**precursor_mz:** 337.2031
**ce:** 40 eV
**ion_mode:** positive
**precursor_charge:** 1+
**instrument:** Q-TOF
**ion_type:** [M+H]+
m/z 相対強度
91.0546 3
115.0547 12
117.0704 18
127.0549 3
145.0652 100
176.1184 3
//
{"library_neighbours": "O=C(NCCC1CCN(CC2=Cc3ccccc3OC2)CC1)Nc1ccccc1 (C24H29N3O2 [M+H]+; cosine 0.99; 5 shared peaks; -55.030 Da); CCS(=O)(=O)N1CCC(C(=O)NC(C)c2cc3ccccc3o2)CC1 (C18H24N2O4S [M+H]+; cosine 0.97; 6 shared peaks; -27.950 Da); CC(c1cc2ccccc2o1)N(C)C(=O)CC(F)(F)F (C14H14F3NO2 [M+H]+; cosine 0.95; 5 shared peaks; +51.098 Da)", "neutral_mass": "336.1950", "formula": "C20H24N4O", "fragments": "176.1184 C10H14N3+; 145.0652 C10H9O+; 117.0704 C9H9+; 115.0547 C9H7+; 91.0546 C7H7+", "smiles": "Cc1ccc(N2CCCC(NCC3=Cc4ccccc4OC3)C2)nn1"}
